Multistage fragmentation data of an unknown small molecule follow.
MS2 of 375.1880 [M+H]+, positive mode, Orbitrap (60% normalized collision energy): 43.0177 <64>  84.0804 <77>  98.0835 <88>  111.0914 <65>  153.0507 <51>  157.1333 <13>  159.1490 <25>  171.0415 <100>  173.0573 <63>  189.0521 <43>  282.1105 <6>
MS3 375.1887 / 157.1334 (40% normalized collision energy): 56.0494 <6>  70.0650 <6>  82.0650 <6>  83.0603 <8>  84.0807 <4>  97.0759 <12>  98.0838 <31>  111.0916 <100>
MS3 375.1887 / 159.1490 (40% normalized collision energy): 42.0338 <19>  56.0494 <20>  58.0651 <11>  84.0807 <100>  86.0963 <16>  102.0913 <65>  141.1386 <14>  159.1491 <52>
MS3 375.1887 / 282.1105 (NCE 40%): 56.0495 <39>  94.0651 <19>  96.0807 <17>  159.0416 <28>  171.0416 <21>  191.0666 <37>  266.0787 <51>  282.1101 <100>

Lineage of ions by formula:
C18H26F3N2O3+, minus C10H9F3O2 gives C8H17N2O+
C18H26F3N2O3+, minus C10H7F3O2 gives C8H19N2O+
C18H26F3N2O3+, minus C3H11NO2 gives C15H15F3NO+
Question: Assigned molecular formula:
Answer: C18H25F3N2O3
Question: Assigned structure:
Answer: c1cccc(C(C)(O)C(=O)N2CCN(CC(C)O)C(C)C2)c1C(F)(F)F
